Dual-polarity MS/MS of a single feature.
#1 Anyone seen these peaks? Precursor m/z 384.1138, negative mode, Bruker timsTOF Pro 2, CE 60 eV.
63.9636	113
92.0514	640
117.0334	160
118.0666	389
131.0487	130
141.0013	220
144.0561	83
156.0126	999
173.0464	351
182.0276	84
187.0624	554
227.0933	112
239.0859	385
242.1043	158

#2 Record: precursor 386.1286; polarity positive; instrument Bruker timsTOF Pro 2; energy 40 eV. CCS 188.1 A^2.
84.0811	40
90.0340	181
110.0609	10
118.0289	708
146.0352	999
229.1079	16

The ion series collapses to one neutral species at 385.1211 from 384.1138 as [M-H]-; 385.1213 from 386.1286 as [M+H]+.
Q: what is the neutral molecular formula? C18H19N5O3S. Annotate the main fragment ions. from the [M+H]+ precursor, 146.0352 C7H4N3O+; 90.0340 C6H4N+; 84.0811 C5H10N+. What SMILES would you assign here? O=C(c1ccc2[nH]nnc2c1)N1CCC(NS(=O)(=O)c2ccccc2)CC1.
